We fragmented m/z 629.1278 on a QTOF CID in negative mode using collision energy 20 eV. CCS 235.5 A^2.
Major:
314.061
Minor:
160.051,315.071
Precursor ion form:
[2M-H]-
Deduce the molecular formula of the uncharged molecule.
C15H13N3O3S
Label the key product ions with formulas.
314.061 C15H12N3O3S-
